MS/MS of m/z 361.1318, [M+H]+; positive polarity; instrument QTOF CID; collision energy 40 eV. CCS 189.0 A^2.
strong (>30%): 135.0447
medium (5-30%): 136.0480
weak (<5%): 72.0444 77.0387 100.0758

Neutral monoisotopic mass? 360.1241. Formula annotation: C19H21ClN2O3. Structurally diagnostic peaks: 135.0447 = methylenedioxybenzyl or methoxybenzoyl; 77.0387 = phenyl. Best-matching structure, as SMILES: CCN(CC)C(=O)c1ccc(NC(=O)c2ccccc2OC)cc1Cl.
